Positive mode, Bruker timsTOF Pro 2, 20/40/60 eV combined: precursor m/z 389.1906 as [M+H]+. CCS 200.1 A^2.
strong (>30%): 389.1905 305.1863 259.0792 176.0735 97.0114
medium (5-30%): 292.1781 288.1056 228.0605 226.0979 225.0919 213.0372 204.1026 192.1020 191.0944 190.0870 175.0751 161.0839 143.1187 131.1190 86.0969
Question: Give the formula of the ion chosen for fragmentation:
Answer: C21H29N2O3S+
Question: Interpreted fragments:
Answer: 305.1863 C17H25N2O3+, 259.0792 C15H15O2S+, 97.0114 C5H5S+
Question: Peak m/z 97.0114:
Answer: C5H5S+
Question: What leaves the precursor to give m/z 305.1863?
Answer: C4H4S
Question: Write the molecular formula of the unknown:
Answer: C21H28N2O3S
Question: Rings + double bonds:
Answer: 9
Question: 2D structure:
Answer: COc1cc2c(cc1OC)C(c1cccs1)N(CC(=O)NCC(C)C)CC2
Question: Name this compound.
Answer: 2-[6,7-dimethoxy-1-(thiophen-2-yl)-1,2,3,4-tetrahydroisoquinolin-2-yl]-N-(2-methylpropyl)acetamide
